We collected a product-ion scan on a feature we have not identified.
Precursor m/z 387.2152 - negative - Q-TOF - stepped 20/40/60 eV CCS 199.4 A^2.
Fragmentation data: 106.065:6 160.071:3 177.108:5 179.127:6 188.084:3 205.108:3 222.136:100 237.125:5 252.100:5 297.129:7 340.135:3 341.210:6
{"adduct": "[M+HCOO]-", "formula": "C18H26N6O", "smiles": "Cc1cnccc1CCNC(=O)NC1CCCN(c2cnn(C)c2)C1", "name": "1-[1-(1-methyl-1H-pyrazol-4-yl)piperidin-3-yl]-3-[2-(3-methylpyridin-4-yl)ethyl]urea"}
